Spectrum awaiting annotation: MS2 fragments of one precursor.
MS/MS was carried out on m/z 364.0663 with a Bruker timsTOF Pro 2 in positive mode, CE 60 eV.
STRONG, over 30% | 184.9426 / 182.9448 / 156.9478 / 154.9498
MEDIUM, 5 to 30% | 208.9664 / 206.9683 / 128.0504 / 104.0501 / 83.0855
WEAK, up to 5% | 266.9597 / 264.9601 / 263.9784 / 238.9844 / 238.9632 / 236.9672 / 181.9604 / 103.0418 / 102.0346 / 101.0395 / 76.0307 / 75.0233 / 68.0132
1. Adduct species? [M+H]+
2. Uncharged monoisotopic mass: 363.0582
3. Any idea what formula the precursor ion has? C16H19BrN3O2+
4. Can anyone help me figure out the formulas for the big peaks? 264.9601 C10H6BrN2O2+; 154.9498 C6H4Br+; 83.0855 C6H11+
5. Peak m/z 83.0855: C6H11+
6. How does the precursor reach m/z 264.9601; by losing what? C6H13N
7. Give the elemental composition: C16H18BrN3O2
8. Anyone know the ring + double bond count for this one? 9
9. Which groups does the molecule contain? amide; benzene ring; aryl bromide
10. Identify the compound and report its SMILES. O=C(Cc1noc(-c2ccccc2Br)n1)NC1CCCCC1
